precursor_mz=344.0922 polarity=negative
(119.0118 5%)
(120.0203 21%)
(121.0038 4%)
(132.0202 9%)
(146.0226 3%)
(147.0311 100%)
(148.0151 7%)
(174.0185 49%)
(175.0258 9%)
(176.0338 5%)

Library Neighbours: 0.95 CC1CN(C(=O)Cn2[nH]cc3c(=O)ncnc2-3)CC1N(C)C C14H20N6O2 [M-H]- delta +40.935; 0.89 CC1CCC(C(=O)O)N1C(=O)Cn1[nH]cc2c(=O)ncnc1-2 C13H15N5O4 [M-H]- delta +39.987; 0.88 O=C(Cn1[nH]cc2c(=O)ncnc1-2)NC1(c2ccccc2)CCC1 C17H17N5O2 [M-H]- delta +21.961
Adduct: [M-H]-
Formula: C16H16ClN5O2
Groups: amide, benzene ring, pyrazole, pyrimidine, aryl chloride
Name: N-[1-(2-chlorophenyl)ethyl]-N-methyl-2-{4-oxo-1H,2H,4H-pyrazolo[3,4-d]pyrimidin-1-yl}acetamide
Smiles: CC(c1ccccc1Cl)N(C)C(=O)Cn1[nH]cc2c(=O)ncnc1-2
Instrument: Bruker timsTOF Pro 2
Collision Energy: 40 eV
Ccs: 180.5
